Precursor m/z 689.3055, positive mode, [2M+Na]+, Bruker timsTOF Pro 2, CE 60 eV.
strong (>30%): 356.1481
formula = C18H23NO5
precursor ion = C36H46N2NaO10+
